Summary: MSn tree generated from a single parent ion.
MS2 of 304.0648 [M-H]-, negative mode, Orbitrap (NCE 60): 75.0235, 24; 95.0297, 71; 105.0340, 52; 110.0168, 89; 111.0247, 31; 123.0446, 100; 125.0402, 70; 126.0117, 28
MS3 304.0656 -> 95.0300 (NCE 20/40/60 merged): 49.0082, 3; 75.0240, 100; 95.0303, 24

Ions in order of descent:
C12H15FNO5S- -(C6H11NO5S)-> C6H4F-
- Neutral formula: C12H16FNO5S
- Tentative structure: CCCN(CC(=O)O)S(=O)(=O)c1ccc(OC)c(F)c1
